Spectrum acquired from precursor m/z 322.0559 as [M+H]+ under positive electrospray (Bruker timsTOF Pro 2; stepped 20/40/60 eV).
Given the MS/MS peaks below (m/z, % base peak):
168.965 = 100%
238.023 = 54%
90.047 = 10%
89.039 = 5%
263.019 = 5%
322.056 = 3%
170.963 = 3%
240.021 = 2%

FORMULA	C14H16BrN3O
SMILES	c1cc(Br)cc(CN(Cc2nnc(C)o2)C2CC2)c1
NAME	N-[(3-bromophenyl)methyl]-N-[(5-methyl-1,3,4-oxadiazol-2-yl)methyl]cyclopropanamine
